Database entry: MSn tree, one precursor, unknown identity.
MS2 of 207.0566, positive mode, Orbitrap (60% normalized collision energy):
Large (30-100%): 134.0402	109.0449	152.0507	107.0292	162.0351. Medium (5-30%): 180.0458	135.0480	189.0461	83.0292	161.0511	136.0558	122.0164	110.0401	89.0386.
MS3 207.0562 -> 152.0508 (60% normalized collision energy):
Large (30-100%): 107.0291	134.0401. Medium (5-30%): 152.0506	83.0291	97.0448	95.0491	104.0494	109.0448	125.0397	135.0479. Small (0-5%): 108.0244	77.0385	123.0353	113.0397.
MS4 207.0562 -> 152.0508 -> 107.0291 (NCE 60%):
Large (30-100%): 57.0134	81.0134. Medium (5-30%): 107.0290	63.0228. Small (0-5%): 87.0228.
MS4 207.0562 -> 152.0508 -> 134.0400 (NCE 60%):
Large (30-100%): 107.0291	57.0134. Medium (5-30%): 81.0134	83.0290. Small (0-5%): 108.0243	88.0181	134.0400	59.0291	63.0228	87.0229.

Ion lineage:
C10H8FN2O2+ -(C2HNO)-> C8H7FNO+ -(CH3NO)-> C7H4F+
C10H8FN2O2+ -(C2HNO)-> C8H7FNO+ -(H2O)-> C8H5FN+
Adduct: [M+H]+
Formula: C10H7FN2O2
Name: 5-fluoro-2-(1H-imidazol-1-yl)benzoic acid
Smiles: O=C(O)c1cc(F)ccc1-n1ccnc1
